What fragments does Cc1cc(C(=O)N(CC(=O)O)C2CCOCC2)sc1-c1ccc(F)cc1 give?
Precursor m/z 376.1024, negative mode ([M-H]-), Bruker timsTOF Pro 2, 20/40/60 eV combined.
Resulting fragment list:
strong (>30%): 190.026 191.034 205.050 332.113 376.103
medium (5-30%): 203.034 231.028 248.055
weak (<5%): 140.071 204.041 275.090 302.102
CCS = 197.5
